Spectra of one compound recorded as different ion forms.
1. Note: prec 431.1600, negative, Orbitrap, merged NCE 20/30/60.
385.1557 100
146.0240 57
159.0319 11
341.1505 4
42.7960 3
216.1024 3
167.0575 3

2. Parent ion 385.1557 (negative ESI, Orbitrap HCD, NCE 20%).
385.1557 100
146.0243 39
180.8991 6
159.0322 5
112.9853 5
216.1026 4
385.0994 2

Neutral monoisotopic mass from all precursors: 386.1618 from 431.1600 as [M+HCOO]-; 386.1630 from 385.1557 as [M-H]-.
Formula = C24H22N2O3
Fragments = from the [M-H]- precursor, 216.1026 C13H14NO2-, 159.0322 C9H5NO2-, 146.0243 C8H4NO2-
Smiles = CC(C)CC(C(=O)Nc1ccc2ccccc2c1)N1C(=O)c2ccccc2C1=O
